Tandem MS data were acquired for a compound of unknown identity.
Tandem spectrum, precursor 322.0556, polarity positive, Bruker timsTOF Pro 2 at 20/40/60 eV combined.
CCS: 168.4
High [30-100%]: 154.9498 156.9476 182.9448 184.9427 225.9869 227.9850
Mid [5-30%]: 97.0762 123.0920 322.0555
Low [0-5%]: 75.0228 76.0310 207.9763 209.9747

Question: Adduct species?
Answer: [M+H]+
Question: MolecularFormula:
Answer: C14H16BrN3O
Question: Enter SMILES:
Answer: Cc1cc(C)n(CCNC(=O)c2cccc(Br)c2)n1
